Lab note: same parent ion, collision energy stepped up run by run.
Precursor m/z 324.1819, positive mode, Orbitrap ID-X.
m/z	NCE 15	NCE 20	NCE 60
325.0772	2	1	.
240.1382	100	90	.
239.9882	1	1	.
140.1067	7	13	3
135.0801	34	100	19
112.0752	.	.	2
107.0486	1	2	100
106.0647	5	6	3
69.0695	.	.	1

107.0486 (C7H7O+) becomes the base peak at high energy, while 240.1382 (C16H18NO+) holds that role at low energy.
Which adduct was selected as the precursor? [M+H]+. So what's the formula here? C18H21N5O. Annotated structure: CCOc1ccc(CNc2ccc(CNc3ncn[nH]3)cc2)cc1.
